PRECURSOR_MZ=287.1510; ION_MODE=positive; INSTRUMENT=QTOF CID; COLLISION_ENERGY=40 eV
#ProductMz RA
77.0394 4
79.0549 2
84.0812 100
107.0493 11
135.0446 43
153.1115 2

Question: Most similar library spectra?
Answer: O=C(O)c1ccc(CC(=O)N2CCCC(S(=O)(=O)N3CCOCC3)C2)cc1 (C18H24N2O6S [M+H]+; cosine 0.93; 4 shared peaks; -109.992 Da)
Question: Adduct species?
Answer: [M+H]+
Question: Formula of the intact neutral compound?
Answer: C15H18N4O2
Question: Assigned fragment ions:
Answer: 135.0446 C8H7O2+; 107.0493 C7H7O+; 84.0812 C5H10N+; 77.0394 C6H5+
Question: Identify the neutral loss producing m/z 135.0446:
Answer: C7H12N4
Question: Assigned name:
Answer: 4-methyl-2-[3-(1H-1,2,3-triazol-1-yl)piperidine-1-carbonyl]phenol
Question: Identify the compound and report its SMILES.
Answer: Cc1ccc(O)c(C(=O)N2CCCC(n3ccnn3)C2)c1
